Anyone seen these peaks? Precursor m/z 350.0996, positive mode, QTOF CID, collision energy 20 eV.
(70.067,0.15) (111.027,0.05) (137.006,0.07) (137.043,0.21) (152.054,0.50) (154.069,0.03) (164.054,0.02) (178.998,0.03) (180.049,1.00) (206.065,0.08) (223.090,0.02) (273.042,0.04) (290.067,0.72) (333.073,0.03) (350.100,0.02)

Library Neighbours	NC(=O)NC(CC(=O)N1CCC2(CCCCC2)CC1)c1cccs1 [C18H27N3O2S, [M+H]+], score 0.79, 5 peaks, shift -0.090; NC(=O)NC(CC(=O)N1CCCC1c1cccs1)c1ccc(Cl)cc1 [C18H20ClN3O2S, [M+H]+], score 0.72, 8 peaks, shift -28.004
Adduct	[M+H]+
Formula	C16H19N3O2S2
Precursor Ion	C16H20N3O2S2+
Smiles	NC(=O)NC(CC(=O)N1CCCC1c1cccs1)c1cccs1
